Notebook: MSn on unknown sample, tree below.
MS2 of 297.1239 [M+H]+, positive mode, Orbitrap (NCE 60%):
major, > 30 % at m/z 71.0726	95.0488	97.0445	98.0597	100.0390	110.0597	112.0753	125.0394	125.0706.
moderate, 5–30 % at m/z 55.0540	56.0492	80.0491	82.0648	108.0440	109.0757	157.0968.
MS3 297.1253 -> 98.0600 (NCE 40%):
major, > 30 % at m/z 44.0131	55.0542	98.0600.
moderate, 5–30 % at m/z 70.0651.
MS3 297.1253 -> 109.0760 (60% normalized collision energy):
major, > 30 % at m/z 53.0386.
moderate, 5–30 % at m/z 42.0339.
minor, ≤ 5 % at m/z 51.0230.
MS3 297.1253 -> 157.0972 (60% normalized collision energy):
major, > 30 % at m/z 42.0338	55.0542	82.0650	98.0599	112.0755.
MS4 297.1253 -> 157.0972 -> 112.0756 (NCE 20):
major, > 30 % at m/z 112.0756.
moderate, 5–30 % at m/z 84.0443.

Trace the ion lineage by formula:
C14H18FN2O4+ -(C9H10FNO3)-> C5H8NO+
C14H18FN2O4+ -(C8H9FO4)-> C6H9N2+
C14H18FN2O4+ -(C7H5FO2)-> C7H13N2O2+ -(CH3NO)-> C6H10NO+
Formula: C14H17FN2O4
Smiles: NC(=O)C1(O)CCN(C(=O)COc2ccccc2F)CC1
